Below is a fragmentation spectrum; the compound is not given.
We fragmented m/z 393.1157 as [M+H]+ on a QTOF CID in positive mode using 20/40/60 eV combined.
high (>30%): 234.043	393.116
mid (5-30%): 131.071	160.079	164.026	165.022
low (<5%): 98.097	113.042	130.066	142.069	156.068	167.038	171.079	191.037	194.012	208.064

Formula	C18H21ClN4O2S
Groups	urea; benzene ring; pyrazole; aryl chloride
Smiles	Cc1cc(NC(=O)N2CCC3CCC(C2)S3=O)nn1-c1cccc(Cl)c1
